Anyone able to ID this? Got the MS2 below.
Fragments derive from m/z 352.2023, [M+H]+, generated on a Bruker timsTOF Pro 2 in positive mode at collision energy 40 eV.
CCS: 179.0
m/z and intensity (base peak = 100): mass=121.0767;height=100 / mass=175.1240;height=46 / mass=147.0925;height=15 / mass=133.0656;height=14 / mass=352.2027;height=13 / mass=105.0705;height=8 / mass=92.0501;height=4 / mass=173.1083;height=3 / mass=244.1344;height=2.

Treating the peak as [M+H]+ leaves a neutral of 352.2023 - 1.0073 = 351.1950 Da.
31 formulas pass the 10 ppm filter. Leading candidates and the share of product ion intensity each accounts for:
C21H25N3O2 +1.0 ppm, 100%
C18H26FN3O3 -2.3 ppm, 100%
C18H29N3O2S -8.6 ppm, 100%
Coverage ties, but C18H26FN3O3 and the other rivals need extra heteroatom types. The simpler C21H25N3O2 is right (+1.0 ppm; RDBE 11).
Main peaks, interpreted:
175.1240 C11H15N2+, loss of C10H11NO2
147.0925 C9H11N2+, loss of C12H15NO2
133.0656 C9H9O+, loss of C12H17N3O
121.0767 C7H9N2+, loss of C14H17NO2
105.0705 C8H9+, loss of C13H17N3O2
Hence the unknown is Cc1cccc(N2CCC(NC(=O)C3COc4ccccc4C3)CC2)n1, corresponding to C21H25N3O2.
